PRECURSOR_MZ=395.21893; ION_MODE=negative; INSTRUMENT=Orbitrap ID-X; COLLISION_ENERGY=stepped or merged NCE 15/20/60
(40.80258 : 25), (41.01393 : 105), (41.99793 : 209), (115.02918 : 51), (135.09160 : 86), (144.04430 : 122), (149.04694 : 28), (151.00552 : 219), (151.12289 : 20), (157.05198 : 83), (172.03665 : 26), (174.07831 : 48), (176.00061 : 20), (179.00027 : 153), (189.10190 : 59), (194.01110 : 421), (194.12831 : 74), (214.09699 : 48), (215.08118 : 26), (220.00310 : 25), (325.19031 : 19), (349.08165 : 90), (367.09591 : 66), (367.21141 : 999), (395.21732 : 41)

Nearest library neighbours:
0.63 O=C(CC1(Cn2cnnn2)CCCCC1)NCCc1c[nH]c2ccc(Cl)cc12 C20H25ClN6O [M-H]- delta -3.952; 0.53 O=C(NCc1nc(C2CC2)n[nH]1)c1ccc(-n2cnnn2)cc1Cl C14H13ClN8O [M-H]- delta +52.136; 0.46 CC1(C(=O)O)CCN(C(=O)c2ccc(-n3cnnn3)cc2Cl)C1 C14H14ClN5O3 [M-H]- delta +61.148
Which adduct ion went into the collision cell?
[M-H]-
Formula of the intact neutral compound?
C21H28N6O2
Which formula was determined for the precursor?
C21H27N6O2-
Double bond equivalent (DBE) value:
11
State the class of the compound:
Organoheterocyclic compounds > Indoles and derivatives > Indoles
Which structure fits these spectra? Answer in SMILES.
COc1ccc2[nH]cc(CCNC(=O)CC3(Cn4cnnn4)CCCCC3)c2c1
